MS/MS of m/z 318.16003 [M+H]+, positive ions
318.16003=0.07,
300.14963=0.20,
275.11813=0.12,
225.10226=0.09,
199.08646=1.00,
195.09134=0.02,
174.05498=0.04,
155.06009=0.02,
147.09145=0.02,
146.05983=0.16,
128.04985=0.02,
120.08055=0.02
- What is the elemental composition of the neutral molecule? C20H19N3O
- Which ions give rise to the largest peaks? 300.14963 C20H18N3+; 199.08646 C12H11N2O+; 146.05983 C9H8NO+
- Resolved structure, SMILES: O=C(c1ccc2ccccc2n1)N1CCN(c2ccccc2)CC1
- Name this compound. 2-[(4-phenyl-1-piperazinyl)carbonyl]quinoline
- Which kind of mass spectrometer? Orbitrap ID-X
- Energy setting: 30% (normalized)
